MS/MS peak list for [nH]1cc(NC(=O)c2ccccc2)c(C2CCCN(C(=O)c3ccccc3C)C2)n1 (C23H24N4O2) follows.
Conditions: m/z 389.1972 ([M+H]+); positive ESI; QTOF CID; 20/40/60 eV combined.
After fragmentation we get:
<pre>
[389.1986,1.000]
[119.0497,0.865]
[91.0546,0.452]
[253.1454,0.165]
[371.1872,0.067]
[105.0341,0.067]
[267.1614,0.064]
</pre>
